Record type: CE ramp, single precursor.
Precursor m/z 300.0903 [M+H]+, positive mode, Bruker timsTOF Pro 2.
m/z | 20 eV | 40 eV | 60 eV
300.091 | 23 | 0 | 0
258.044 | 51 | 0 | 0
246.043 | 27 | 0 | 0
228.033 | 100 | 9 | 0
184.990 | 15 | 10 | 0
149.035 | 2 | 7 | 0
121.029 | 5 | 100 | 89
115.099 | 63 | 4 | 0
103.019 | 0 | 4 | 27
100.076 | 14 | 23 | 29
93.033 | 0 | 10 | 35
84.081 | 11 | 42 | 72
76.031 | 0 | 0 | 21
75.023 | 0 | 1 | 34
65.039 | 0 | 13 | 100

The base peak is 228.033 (C9H10NO4S+) when the collision energy is low and 65.039 (C5H5+) when it is high.
1. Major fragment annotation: 258.044 C10H12NO5S+, 246.043 C9H12NO5S+, 228.033 C9H10NO4S+, 184.990 C7H5O4S+, 121.029 C7H5O2+, 115.099 C6H13NO+, 103.019 C7H3O+, 100.076 C5H10NO+
2. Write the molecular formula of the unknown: C13H17NO5S
3. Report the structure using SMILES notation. CCC1CN(S(=O)(=O)c2cccc(C(=O)O)c2)CCO1
